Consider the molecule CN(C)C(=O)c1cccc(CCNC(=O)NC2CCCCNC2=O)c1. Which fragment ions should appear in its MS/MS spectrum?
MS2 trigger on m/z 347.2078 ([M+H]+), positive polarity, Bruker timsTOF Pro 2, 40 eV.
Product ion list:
large (30-100%): 84.082 129.103
medium (5-30%): 131.050 148.076 174.056 176.108 219.113
small (0-5%): 101.108 111.092 133.066 155.082 193.134
Ion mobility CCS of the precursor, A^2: 180.9
